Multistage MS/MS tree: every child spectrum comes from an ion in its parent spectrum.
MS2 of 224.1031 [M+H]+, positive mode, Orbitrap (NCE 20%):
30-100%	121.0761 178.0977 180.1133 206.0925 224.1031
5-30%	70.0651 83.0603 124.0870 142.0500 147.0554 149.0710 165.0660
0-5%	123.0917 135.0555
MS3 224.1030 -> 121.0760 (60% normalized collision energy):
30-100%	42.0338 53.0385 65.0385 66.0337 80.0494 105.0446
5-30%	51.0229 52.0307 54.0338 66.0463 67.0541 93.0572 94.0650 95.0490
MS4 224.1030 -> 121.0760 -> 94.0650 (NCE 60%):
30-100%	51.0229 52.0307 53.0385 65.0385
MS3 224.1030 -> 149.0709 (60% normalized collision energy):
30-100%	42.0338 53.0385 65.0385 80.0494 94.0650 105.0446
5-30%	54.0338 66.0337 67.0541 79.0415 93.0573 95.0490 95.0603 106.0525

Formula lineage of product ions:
C10H14N3O3+ -(C3H5NO3)-> C7H9N2+ -(CHN)-> C6H8N+
C10H14N3O3+ -(C2H5NO2)-> C8H9N2O+
Elemental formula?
C10H13N3O3
Can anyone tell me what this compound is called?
1-methyl-2-(1-methyl-1H-pyrazol-4-yl)-5-oxopyrrolidine-3-carboxylic acid
Resolved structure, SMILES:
CN1C(=O)CC(C(=O)O)C1c1cnn(C)c1
